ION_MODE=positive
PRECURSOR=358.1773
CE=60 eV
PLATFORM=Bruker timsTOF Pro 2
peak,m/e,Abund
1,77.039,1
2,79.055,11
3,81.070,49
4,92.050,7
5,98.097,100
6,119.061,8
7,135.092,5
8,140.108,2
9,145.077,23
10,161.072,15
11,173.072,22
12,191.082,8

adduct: [M+H]+
formula: C19H23N3O4
name: {7-methyl-4-oxo-4H-pyrido[1,2-a]pyrimidin-2-yl}methyl 2-cyclopentyl-2-acetamidoacetate
smiles: O=C(C)NC(C(=O)OCc1cc(=O)n2cc(C)ccc2n1)C1CCCC1
